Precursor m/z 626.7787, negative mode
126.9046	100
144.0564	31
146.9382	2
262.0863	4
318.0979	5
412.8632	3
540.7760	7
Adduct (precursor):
[M-H]-
Neutral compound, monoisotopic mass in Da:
627.7853
From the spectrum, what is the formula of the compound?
C12H11I3N2O4
Class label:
Benzene and substituted derivatives / Benzoic acids and derivatives
Q: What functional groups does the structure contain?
carboxylic acid, amide, benzene ring
Give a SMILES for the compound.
Ic1c(C(=O)O)c(I)c(NC(C)=O)c(I)c1N(C)C(C)=O
Annotated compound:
Metrizoic acid
MS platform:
Orbitrap ID-X
Which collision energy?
NCE 20%
